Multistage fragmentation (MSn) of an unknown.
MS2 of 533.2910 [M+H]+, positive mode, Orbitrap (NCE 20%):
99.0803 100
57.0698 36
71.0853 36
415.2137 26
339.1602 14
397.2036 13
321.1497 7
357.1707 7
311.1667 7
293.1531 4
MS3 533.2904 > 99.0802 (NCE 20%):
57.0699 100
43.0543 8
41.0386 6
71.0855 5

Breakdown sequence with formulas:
C30H42FO7+ -(C24H31FO6)-> C6H11O+
What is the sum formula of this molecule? C30H41FO7. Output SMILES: CC(C)(C)CC(=O)OCC(=O)C12OC(C)(C)OC1CC1C3CCC4=CC(=O)C=CC4(C)C3(F)C(O)CC12C. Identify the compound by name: Triamcinolone hexacetonide.
